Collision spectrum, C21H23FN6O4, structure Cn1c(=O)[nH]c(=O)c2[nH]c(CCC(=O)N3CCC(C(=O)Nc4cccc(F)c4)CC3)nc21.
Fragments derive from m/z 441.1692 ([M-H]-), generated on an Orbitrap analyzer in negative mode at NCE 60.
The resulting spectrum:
41.9984/5 110.0413/76 148.0519/13 165.0417/4 176.0470/33 177.0421/6 178.0498/10 191.0578/97 219.0529/100 221.1101/59 261.1361/7 304.1420/4
